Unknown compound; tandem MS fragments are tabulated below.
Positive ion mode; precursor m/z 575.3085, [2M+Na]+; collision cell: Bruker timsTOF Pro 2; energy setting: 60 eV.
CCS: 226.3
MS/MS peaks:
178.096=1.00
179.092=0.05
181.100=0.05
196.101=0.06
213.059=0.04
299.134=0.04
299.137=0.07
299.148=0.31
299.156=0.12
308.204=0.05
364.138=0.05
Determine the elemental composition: C14H20N4O2. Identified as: (3aR,7aS)-5-(3,5-dimethyl-1H-pyrrole-2-carbonyl)-1-methyl-octahydro-1H-imidazo[4,5-c]pyridin-2-one. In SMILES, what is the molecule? Cc1cc(C)c(C(=O)N2CCC3C(C2)NC(=O)N3C)[nH]1.
